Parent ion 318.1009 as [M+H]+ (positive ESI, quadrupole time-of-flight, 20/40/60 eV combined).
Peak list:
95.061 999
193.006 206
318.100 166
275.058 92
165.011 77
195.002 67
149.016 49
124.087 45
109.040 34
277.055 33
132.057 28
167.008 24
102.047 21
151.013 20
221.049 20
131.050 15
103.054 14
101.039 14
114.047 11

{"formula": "C16H16ClN3O2", "smiles": "O=C(C1=Cc2cc(Cl)ccc2OC1)N(C)Cc1cnn(C)c1", "name": "6-chloro-N-methyl-N-[(1-methyl-1H-pyrazol-4-yl)methyl]-2H-chromene-3-carboxamide"}
